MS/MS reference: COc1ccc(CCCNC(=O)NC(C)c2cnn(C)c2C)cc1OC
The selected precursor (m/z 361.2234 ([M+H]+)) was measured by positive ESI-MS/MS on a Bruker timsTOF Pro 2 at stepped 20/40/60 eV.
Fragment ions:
82.065 3
97.076 30
123.092 100
166.098 6
265.155 2
361.223 8
